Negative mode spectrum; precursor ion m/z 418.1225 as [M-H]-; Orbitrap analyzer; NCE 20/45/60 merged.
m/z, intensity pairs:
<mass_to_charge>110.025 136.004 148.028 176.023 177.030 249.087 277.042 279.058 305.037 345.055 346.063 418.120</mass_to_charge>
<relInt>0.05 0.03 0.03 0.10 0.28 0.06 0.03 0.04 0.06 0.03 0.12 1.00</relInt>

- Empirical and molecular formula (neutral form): C20H19F2N3O5
- Annotate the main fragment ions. 249.087 C12H13N2O4-, 177.030 C8H5N2O3-, 176.023 C8H4N2O3-
- What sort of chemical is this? Pyridines and derivatives / Pyridinecarboxylic acids and derivatives
- Groups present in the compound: amide; lactam; benzene ring; pyridine; aryl fluoride
- Compound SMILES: CC1CCOC2Cn3cc(C(=O)NCc4ccc(F)cc4F)c(=O)c(O)c3C(=O)N12
- Title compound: Dolutegravir
